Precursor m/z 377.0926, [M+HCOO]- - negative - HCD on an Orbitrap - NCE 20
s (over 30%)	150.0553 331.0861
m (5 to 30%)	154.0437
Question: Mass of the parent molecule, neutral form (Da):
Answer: 332.0943
Question: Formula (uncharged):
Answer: C15H16N4O3S
Question: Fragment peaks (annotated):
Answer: 331.0861 C15H15N4O3S-, 154.0437 C6H8N3S-
Question: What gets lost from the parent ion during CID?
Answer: CH2O2 (formic acid from the adduct) to 331.0861
Question: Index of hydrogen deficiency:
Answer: 10
Question: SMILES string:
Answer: COC(=O)c1ccc(NC(=O)Nc2c3c(nn2C)CSC3)cc1
Question: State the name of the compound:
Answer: methyl 4-{[(2-methyl-2,6-dihydro-4H-thieno[3,4-c]pyrazol-3-yl)carbamoyl]amino}benzoate
